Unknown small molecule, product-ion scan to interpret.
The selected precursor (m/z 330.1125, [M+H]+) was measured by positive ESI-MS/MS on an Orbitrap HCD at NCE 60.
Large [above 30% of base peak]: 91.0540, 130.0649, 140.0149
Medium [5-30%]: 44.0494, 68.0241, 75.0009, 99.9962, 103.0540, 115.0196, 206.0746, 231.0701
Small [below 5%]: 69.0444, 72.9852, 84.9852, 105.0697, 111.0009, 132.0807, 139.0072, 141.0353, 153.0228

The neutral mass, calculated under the [M+H]+ assumption, is 330.1125 - 1.0073 = 329.1052 Da.
Searched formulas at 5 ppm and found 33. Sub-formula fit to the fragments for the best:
C11H13F2N7O3 +1.3 ppm, 95%
C9H15F4N7S +2.0 ppm, 86%
C14H15N7OS -2.0 ppm, 100%
C8H14F3N7O4 -2.2 ppm, 88%
C15H21Cl2N3O -2.9 ppm, 84%
Annotation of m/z 84.9852 as C2HN2S+ requires C14H15N7OS; C11H13F2N7O3 cannot supply it.
C14H15N7OS accounts for the largest share of fragment intensity and is selected (-2.0 ppm, RDBE 11).
Explaining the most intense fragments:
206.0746 C10H12N3S+, loss of C4H4N4O
115.0196 C3H5N3S+, loss of C11H11N4O
105.0697 C8H9+, loss of C6H7N7OS
103.0540 C8H7+, loss of C6H9N7OS
99.9962 C2H2N3S+, loss of C12H14N4O
91.0540 C7H7+, loss of C7H9N7OS; benzyl/tropylium
68.0241 C2H2N3+, loss of C12H14N4OS
44.0494 C2H6N+, loss of C12H10N6OS
Explained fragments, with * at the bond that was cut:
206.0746 *Nc1nnc(CCc2ccccc2)s1
115.0196 *Cc1nnc(N*)s1
105.0697 *CCc1ccccc1
103.0540 *CCc1ccccc1
Pretty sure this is CC(C(=O)Nc1nnc(CCc2ccccc2)s1)n1cnnn1 - formula checks out as C14H15N7OS.
